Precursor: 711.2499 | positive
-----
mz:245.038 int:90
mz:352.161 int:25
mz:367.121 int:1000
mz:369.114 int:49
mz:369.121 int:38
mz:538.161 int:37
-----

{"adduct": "[2M+Na]+", "formula": "C17H20N4O2S", "smiles": "Cc1ccc(-c2nc(C)c(C(=O)NC(C)c3cnn(C)c3C)s2)o1", "instrument": "Bruker timsTOF Pro 2", "collision_energy": "40 eV", "ccs": "255.6"}
